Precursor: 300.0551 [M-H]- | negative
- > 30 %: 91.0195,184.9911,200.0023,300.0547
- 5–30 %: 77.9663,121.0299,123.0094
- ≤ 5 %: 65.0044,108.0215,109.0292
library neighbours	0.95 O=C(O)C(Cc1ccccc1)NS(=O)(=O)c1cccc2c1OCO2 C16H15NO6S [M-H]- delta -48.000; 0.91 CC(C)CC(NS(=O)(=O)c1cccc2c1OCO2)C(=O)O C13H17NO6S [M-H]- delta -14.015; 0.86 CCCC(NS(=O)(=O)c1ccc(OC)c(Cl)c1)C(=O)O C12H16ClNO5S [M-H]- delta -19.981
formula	C12H15NO6S
smiles	N(C(C(=O)O)C(C)C)S(=O)(=O)c1cccc2c1OCO2
instrument	Bruker timsTOF Pro 2
collision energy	20/40/60 eV combined
ccs	159.9
